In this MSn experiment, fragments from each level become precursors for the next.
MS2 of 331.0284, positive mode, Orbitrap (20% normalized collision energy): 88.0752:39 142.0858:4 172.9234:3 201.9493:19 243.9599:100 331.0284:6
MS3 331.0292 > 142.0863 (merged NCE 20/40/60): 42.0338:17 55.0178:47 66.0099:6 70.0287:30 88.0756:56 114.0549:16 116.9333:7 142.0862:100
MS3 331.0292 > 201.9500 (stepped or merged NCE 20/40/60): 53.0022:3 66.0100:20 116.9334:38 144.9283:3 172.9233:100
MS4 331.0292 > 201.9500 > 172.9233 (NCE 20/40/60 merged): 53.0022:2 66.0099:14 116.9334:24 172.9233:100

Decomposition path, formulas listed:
C12H16BrN2O4+ -(C5H4BrNO2)-> C7H12NO2+
C12H16BrN2O4+ -(C6H11NO2)-> C6H5BrNO2+ -(CH3N)-> C5H2BrO2+
So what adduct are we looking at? [M+H]+
Anyone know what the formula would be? C12H15BrN2O4
Exam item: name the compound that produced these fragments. 5-bromo-N-[3-(morpholin-4-yl)-3-oxopropyl]furan-2-carboxamide
Suggested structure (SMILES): O=C(NCCC(=O)N1CCOCC1)c1ccc(Br)o1
